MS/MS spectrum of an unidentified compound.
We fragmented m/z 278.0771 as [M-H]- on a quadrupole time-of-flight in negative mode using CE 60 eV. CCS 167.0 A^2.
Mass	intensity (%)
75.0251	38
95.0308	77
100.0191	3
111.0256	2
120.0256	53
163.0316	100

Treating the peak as [M-H]- leaves a neutral of 278.0771 + 1.0073 = 279.0844 Da.
Formula: C13H14FN3OS, +0.8 ppm, RDBE 8 (one of 29 candidates at 10 ppm).
The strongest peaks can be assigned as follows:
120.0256 C7H3FN-, loss of C6H10N2OS
100.0191 C7H2N-, loss of C6H11FN2OS
95.0308 C6H4F-, loss of C7H9N3OS
Which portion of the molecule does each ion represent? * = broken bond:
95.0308 *c1cccc(F)c1
The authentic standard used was N-(3-tert-butyl-1,2,4-thiadiazol-5-yl)-3-fluorobenzamide, C13H14FN3OS, SMILES c1(F)cccc(C(=O)Nc2nc(C(C)(C)C)ns2)c1.
